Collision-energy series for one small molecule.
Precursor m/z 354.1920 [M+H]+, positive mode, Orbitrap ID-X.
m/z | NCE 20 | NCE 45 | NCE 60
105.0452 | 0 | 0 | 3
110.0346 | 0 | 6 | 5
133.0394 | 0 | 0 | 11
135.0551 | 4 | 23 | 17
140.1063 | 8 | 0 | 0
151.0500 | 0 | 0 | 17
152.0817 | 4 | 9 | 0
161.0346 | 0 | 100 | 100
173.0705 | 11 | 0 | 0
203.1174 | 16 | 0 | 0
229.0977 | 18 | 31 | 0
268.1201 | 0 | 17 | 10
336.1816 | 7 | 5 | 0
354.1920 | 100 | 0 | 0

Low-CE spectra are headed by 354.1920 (C19H24N5O2+); high-CE spectra are headed by 161.0346 (C8H5N2O2+).
1. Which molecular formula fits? C19H23N5O2
2. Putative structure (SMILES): CC(C)c1cc(NC(=O)c2ccc3c(c2)[nH]c(=O)n3C2CCCC2)n[nH]1
